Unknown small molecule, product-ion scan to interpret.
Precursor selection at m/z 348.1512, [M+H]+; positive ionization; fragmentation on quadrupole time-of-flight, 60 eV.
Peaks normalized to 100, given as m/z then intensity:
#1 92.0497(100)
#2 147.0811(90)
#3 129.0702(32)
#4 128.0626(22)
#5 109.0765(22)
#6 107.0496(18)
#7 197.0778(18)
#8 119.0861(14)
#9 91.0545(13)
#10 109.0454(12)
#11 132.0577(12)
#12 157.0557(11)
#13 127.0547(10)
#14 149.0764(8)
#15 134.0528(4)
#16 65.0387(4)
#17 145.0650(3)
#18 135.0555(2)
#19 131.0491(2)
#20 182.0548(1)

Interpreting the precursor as [M+H]+ gives M = 348.1512 - 1.0073, i.e. 347.1439 Da.
Elemental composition C18H19F2N3O2 (-1.8 ppm, RDBE 10), picked from 61 formulas within 10 ppm.
Sub-formulas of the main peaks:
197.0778 C11H11F2O+, loss of C7H9N3O
149.0764 C10H10F+, loss of C8H10FN3O2
129.0702 C10H9+, loss of C8H11F2N3O2
127.0547 C10H7+, loss of C8H13F2N3O2
119.0861 C9H11+, loss of C9H9F2N3O2
109.0765 C6H9N2+, loss of C12H11F2NO2
107.0496 C7H7O+, loss of C11H13F2N3O
92.0497 C6H6N+, loss of C12H14F2N2O2
91.0545 C7H7+, loss of C11H13F2N3O2; benzyl/tropylium
Annotation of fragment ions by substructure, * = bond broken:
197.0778 *C1CCCc2cc(OC(F)F)ccc21
129.0702 *c1ccc2c(c1)CCCC2*
127.0547 *c1ccc2c(c1)CCCC2*
109.0765 *NCc1ccccn1
Spectrum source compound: O=C(NCc1ccccn1)NC1CCCc2cc(OC(F)F)ccc21, C18H19F2N3O2.
